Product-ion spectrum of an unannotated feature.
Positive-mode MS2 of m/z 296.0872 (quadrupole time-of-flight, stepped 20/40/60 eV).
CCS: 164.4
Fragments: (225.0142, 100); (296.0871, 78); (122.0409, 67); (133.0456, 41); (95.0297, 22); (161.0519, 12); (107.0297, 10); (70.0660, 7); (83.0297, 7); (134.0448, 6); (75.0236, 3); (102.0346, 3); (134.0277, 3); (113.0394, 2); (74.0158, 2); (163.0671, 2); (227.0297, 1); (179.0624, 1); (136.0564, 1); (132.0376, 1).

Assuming [M+H]+, subtracting the adduct gives 296.0872 - 1.0073 = 295.0799 Da for the neutral.
Filtering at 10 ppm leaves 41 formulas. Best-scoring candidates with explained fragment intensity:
C10H15F2N3O3S -1.0 ppm, 99%
C8H9F4N7O -1.9 ppm, 100%
C13H14FN3O2S +2.9 ppm, 100%
C8H12F3N7S -9.4 ppm, 100%
On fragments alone C13H14FN3O2S and C8H9F4N7O are a draw. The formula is C13H14FN3O2S (+2.9 ppm, RDBE 8).
With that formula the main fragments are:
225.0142 C9H6FN2O2S+, loss of pyrrolidine (C4H9N)
161.0519 C9H6FN2+, loss of C4H9NO2S
95.0297 C6H4F+, loss of C7H11N3O2S
70.0660 C4H8N+, loss of C9H7FN2O2S; pyrrolinium (proline/pyrrolidine immonium)
Substructure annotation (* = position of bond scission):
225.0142 *S(=O)(=O)c1cnn(-c2ccccc2F)c1
161.0519 *c1cnn(-c2ccccc2F)c1
95.0297 *c1ccccc1F
70.0660 *N1CCCC1
Assigned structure O=S(=O)(c1cnn(-c2ccccc2F)c1)N1CCCC1; molecular formula C13H14FN3O2S.
